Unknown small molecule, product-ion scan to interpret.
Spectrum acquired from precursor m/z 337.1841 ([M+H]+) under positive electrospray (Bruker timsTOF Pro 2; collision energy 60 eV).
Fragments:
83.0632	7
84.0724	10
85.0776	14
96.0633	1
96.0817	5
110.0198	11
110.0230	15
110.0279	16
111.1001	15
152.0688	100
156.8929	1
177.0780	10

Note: [M+H]+ assumed; M = 337.1841 - 1.0073 = 336.1768 Da.
Formula: C14H23F3N4O2, -1.4 ppm, RDBE 4 (one of 31 candidates at 10 ppm).
The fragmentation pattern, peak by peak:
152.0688 C6H9F3N+, loss of C8H15N3O2
110.0198 C3H3F3N+, loss of C11H21N3O2
96.0817 C6H10N+, loss of C8H14F3N3O2
85.0776 C4H9N2+, loss of C10H15F3N2O2
Substructures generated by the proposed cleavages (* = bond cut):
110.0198 *CN(*)CC(F)(F)F
85.0776 *N1CCN(*)CC1
Everything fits C(C)NC(=O)N1CCN(C2CCCN(CC(F)(F)F)C2=O)CC1, a C14H23F3N4O2 molecule.
